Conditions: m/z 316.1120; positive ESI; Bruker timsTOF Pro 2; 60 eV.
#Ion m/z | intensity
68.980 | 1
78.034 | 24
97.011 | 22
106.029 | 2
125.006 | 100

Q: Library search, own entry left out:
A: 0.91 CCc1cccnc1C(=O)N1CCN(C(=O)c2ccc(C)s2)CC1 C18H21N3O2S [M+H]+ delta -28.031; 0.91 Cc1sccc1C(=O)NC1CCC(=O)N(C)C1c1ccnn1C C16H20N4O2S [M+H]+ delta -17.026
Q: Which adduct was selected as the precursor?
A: [M+H]+
Q: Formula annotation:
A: C16H17N3O2S
Q: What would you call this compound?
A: 3-methyl-N-[1-(pyridine-2-carbonyl)pyrrolidin-3-yl]thiophene-2-carboxamide
Q: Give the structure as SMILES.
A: c1cccc(C(=O)N2CCC(NC(=O)c3sccc3C)C2)n1
